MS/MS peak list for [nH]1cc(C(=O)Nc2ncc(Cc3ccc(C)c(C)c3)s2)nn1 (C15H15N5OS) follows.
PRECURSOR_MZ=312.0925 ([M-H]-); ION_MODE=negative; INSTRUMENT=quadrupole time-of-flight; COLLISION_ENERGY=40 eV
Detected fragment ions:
High [30-100%]: m/z 97.994 [C3H2N2S-]
Mid [5-30%]: m/z 217.080 [C12H13N2S-]	190.069 [C11H12NS-]	168.082	241.080	136.026
Low [0-5%]: m/z 68.026 [C2H2N3-]	163.059	222.103	214.069	65.014	183.093	82.984 [C3HNS-]	165.000
Collision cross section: 184.6
